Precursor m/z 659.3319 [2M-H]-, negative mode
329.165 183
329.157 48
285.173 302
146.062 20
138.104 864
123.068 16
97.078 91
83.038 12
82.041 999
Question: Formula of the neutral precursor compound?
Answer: C17H22N4O3
Question: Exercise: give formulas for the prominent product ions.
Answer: 285.173 C16H21N4O-, 138.104 C7H12N3-, 82.041 C3H4N3-
Question: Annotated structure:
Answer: CC(C)Cn1ncnc1CN1CCOc2ccccc2C1C(=O)O
Question: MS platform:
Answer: Bruker timsTOF Pro 2
Question: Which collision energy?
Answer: 40 eV
Question: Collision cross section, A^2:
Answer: 249.8
